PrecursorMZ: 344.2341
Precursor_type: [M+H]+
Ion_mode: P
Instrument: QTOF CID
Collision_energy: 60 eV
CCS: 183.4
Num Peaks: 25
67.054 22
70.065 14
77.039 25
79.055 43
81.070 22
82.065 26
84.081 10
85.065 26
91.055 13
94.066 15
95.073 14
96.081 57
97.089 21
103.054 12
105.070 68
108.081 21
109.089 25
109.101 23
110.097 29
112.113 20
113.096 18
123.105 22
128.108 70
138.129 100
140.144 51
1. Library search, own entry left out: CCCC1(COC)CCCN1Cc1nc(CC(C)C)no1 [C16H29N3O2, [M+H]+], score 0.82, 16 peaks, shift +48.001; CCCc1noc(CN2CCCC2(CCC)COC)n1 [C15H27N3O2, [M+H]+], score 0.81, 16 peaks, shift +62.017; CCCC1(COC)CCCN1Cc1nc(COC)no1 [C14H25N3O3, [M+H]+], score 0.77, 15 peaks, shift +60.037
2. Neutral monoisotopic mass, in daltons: 343.2260
3. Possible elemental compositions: C15H32F3N3S (-0.2 ppm), C12H31ClFN7O (+1.6 ppm), C20H29N3O2 (+2.5 ppm), C14H31F2N3O4 (-4.2 ppm); 20 CHNOPSFCl formulas within 10 ppm
4. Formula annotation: C20H29N3O2
5. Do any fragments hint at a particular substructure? 77.039 = phenyl
6. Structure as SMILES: CCCC1(COC)CCCN1Cc1nc(Cc2ccccc2C)no1
7. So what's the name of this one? 5-{[2-(methoxymethyl)-2-propylpyrrolidin-1-yl]methyl}-3-[(2-methylphenyl)methyl]-1,2,4-oxadiazole
